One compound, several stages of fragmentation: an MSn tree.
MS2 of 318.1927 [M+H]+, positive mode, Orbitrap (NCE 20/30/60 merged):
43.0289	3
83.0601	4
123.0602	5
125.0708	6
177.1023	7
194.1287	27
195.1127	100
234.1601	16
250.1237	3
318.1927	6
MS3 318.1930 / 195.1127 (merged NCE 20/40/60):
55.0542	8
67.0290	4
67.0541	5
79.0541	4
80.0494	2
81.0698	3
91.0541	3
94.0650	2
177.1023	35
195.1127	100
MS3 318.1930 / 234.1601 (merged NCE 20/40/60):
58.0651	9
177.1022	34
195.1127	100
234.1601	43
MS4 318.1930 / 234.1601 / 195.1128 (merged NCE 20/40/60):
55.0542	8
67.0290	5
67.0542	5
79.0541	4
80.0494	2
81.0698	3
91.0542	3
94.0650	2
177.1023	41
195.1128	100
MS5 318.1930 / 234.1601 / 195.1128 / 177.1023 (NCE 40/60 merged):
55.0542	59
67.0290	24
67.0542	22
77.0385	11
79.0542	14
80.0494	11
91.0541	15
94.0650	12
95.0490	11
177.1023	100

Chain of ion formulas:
C16H24N5O2+, minus C3H4N2O gives C13H20N3O+
- Molecular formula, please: C16H23N5O2
- What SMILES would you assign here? Cc1nc(C(C)(C)NC(=O)c2cc(C3CCCCC3)[nH]n2)no1
